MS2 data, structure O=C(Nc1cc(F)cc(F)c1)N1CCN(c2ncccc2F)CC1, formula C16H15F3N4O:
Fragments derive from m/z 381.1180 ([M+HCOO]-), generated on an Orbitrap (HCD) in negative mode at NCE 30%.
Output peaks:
160.0873 <23> = C9H10N3- | 180.0936 <100> = C9H11FN3- | 335.1122 <31> = C16H14F3N4O-
